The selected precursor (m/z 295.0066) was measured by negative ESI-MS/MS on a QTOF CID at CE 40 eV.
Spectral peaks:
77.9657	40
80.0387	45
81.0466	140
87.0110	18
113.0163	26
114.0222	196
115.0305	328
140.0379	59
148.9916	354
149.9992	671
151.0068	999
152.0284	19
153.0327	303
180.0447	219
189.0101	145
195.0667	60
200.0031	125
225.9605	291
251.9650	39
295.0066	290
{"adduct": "[M-H]-", "formula": "C11H9ClN4O2S", "groups": "aniline nitrogen; nitrile; sulfonamide; benzene ring; pyrazole; aryl chloride", "smiles": "Cn1cc(S(=O)(=O)Nc2cc(Cl)ccc2C#N)cn1"}
